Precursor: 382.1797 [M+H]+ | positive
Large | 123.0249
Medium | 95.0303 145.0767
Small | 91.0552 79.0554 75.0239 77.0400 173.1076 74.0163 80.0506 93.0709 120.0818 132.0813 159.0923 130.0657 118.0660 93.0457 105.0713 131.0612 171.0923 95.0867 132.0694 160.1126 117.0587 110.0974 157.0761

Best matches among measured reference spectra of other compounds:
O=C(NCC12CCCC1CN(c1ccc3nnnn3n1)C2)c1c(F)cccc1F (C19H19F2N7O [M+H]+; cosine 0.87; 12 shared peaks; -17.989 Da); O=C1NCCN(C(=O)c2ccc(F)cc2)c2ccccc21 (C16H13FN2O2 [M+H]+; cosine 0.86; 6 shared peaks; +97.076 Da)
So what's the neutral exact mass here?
381.1713
So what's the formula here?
C19H20FN7O
Assign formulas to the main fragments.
123.0249 C7H4FO+; 95.0303 C6H4F+
How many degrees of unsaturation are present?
13
Annotation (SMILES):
O=C(NCC12CCCC1CN(c1ccc3nnnn3n1)C2)c1ccccc1F
Instrument:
Bruker timsTOF Pro 2
Which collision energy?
60 eV
CCS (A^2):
185.2
